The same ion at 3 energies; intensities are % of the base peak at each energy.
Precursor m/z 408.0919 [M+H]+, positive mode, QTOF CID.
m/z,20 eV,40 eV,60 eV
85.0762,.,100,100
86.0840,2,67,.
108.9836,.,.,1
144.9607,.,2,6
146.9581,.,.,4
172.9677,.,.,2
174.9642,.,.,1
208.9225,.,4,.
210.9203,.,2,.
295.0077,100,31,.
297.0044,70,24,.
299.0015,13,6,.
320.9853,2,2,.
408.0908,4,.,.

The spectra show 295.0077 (C10H13Cl2N2O2S+) as the strongest signal at low energy, with 85.0762 (C4H9N2+) taking its place at high energy.
Assign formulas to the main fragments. 295.0077 C10H13Cl2N2O2S+, 86.0840 C4H10N2+, 85.0762 C4H9N2+. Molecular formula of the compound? C16H23Cl2N3O3S. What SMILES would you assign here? CCC(CC)NC(=O)N1CCN(S(=O)(=O)c2cc(Cl)ccc2Cl)CC1.
